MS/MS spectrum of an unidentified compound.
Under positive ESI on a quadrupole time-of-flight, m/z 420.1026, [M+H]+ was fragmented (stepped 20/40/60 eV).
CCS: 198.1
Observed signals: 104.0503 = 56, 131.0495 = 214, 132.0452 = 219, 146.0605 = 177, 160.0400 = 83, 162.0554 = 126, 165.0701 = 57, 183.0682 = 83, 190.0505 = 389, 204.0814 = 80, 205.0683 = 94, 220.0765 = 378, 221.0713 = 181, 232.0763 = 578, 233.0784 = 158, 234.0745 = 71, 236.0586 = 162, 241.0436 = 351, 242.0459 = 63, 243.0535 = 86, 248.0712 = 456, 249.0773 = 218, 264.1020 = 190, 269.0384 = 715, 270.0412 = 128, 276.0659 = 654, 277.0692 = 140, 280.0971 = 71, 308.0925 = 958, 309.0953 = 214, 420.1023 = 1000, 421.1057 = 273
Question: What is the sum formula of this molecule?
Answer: C22H17N3O4S
Question: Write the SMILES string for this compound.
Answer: COC(=O)c1cccc(NC(=O)c2oc3ccccc3c2CSc2ncccn2)c1
